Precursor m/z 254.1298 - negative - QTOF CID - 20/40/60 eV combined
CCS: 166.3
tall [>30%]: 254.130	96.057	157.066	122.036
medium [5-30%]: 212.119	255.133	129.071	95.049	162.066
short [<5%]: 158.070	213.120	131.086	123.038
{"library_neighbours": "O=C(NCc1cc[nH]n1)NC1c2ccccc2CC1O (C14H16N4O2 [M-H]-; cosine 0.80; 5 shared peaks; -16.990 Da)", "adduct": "[M-H]-", "neutral_mass": "255.1372", "candidate_formulas": "C15H17N3O (-0.3 ppm), C12H18FN3O2 (-4.8 ppm), C8H14FN9 (+5.7 ppm), C8H22N3O4P (+9.0 ppm); 11 CHNOPSFCl formulas within 10 ppm", "formula": "C15H17N3O", "precursor_ion": "C15H16N3O-", "fragments": "212.119 C13H14N3-, 157.066 C11H9O-, 129.071 C10H9-, 122.036 C5H4N3O-, 96.057 C4H6N3-", "smiles": "c1cccc(C2CC2CC(=O)Nc2cc(C)n[nH]2)c1", "name": "N-(3-methyl-1H-pyrazol-5-yl)-2-[(1S,2R)-2-phenylcyclopropyl]acetamide"}
